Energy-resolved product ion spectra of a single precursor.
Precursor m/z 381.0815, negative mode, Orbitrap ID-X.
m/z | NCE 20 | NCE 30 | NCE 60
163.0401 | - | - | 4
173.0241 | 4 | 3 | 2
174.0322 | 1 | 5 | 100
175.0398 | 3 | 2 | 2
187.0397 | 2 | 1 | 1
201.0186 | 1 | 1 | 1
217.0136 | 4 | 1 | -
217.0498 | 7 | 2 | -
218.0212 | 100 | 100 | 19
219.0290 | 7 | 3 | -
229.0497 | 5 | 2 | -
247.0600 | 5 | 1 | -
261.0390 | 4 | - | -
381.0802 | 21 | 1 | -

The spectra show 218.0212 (C11H6O5-) as the strongest signal at low energy, with 174.0322 (C10H6O3-) taking its place at high energy.
Adduct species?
[M-H]-
Which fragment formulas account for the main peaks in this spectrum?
218.0212 C11H6O5-; 174.0322 C10H6O3-
Candidate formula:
C17H18O10
What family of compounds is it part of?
Organooxygen compounds / Carbohydrates and carbohydrate conjugates
Inferred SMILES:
O=C(O)c1cc(O)c2cccc(O)c2c1OC1OC(CO)C(O)C(O)C1O
